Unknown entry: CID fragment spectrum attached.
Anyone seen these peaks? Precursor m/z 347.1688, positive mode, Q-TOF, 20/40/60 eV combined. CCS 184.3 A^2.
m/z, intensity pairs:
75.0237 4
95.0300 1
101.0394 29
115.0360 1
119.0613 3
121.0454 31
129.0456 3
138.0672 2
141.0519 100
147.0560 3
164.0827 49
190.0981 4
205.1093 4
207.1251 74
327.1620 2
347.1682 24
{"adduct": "[M+H]+", "formula": "C18H20F2N4O", "name": "2-{4-[1-(2,4-difluorophenyl)ethyl]piperazin-1-yl}pyridine-4-carboxamide", "smiles": "CC(c1ccc(F)cc1F)N1CCN(c2cc(C(N)=O)ccn2)CC1"}
